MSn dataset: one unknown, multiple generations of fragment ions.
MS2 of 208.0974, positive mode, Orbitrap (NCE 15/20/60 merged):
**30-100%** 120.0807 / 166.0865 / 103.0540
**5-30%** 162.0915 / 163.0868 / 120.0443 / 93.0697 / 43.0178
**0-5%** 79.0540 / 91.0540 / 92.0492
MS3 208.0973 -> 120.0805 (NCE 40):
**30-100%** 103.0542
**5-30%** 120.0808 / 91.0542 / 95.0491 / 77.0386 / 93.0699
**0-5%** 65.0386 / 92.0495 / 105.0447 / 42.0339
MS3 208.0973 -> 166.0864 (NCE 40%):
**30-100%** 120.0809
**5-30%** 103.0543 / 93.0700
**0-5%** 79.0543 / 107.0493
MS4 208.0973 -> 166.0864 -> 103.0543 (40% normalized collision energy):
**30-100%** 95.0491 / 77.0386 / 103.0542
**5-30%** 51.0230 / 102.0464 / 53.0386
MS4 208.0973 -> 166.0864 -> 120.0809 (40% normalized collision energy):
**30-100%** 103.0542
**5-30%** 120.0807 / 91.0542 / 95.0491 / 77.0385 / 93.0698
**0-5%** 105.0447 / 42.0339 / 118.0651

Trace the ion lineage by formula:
C11H14NO3+ -(C3H4O3)-> C8H10N+
C11H14NO3+ -(C2H2O)-> C9H12NO2+ -(CH5NO2)-> C8H7+
C11H14NO3+ -(C2H2O)-> C9H12NO2+ -(CH2O2)-> C8H10N+
ADDUCT: [M+H]+
FORMULA: C11H13NO3
SMILES: CC(=O)NC(Cc1ccccc1)C(=O)O
NAME: N-Acetyl-L-phenylalanine
REPORTED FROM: Caenorhabditis elegans
